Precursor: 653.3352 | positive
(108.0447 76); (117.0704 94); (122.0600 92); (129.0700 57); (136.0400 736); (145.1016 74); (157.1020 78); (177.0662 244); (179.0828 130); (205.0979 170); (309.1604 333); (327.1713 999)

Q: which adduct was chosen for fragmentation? [2M+H]+. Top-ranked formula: C19H22N2O3. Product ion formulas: 327.1713 C19H23N2O3+; 309.1604 C19H21N2O2+; 205.0979 C11H13N2O2+; 179.0828 C9H11N2O2+; 177.0662 C9H9N2O2+; 136.0400 C7H6NO2+; 122.0600 C7H8NO+; 117.0704 C9H9+. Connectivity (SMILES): Cn1ccc(C(=O)N2CCC(c3ccccc3)C(CO)C2)cc1=O. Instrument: Bruker timsTOF Pro 2. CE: 60 eV. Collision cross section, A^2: 249.9.
